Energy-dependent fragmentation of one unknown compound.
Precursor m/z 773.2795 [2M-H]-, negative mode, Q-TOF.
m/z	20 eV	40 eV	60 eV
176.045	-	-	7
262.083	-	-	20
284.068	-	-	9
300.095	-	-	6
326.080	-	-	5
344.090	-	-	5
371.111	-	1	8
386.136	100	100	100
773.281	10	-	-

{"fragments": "386.136 C19H20N3O6-, 262.083 C12H12N3O4-", "formula": "C19H21N3O6", "smiles": "COc1cc(C2C(C(=O)OC(C)C)=C(C)Nc3[nH]c(=O)[nH]c(=O)c32)ccc1O"}
